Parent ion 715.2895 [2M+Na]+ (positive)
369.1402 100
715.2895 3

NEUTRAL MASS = 346.1504
FORMULA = C16H21F3N2O3
INSTRUMENT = Bruker timsTOF Pro 2
COLLISION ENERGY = 20 eV
CCS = 251.3
